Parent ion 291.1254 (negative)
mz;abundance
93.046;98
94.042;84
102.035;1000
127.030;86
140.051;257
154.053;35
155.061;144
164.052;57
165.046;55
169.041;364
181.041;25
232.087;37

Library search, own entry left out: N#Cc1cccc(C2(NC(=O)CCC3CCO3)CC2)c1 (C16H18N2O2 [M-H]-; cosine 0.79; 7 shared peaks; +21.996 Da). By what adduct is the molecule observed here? [M-H]-. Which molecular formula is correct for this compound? C17H16N4O. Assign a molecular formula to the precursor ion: C17H15N4O-. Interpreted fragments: 169.041 C10H5N2O-; 140.051 C10H6N-; 102.035 C7H4N-. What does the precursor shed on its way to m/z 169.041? C7H10N2. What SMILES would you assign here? N#Cc1cccc(C2(NC(=O)CCc3cnccn3)CC2)c1. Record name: N-[1-(3-cyanophenyl)cyclopropyl]-3-(pyrazin-2-yl)propanamide. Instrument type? Bruker timsTOF Pro 2. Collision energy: 60 eV. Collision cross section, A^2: 171.9.
